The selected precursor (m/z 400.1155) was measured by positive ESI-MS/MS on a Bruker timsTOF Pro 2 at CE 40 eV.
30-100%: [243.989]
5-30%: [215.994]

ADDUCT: [M+H]+
FORMULA: C20H21N3O2S2
FRAGMENTS: 243.989 C12H6NOS2+, 215.994 C11H6NS2+
GROUPS: amide, benzene ring, piperazine, thiophene, thiazole
NAME: 1-{4-[5-(1,3-benzothiazol-2-yl)thiophene-2-carbonyl]piperazin-1-yl}-2-methylpropan-1-one
SMILES: CC(C)C(=O)N1CCN(C(=O)c2ccc(-c3nc4ccccc4s3)s2)CC1
